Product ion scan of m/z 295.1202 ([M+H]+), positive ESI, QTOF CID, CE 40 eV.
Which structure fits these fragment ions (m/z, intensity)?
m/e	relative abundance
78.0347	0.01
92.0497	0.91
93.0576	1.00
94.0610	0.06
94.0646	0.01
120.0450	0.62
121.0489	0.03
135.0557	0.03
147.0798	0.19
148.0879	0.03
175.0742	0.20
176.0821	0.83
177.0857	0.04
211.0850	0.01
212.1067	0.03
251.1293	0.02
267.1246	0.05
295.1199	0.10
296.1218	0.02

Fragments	176.0821 C9H10N3O+; 93.0576 C6H7N+; 92.0497 C6H6N+
Formula	C16H14N4O2
Rdbe	12
Groups	ester, benzene ring, pyridine
Smiles	Cc1ncccc1C(=O)Oc1ccc(-c2ncn(C)n2)cc1
